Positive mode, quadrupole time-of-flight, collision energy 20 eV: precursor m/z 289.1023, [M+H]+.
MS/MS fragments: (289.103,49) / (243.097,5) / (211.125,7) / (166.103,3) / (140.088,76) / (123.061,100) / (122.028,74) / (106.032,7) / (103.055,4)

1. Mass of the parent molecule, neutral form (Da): 288.0944
2. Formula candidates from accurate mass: C12H17FN2O3S (+2.2 ppm), C7H12F4N6O2 (-2.6 ppm), C9H15F3N2O5 (+6.0 ppm), C13H18FO4P (+8.2 ppm); 44 CHNOPSFCl formulas within 10 ppm
3. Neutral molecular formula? C12H17FN2O3S
4. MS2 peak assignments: 211.125 C11H16FN2O+; 140.088 C8H11FN+; 123.061 C8H8F+; 122.028 C3H8NO2S+; 106.032 C3H8NOS+
5. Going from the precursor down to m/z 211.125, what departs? CH2O2S
6. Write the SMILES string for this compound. CC(NS(C)(=O)=O)C(=O)NCCc1ccc(F)cc1
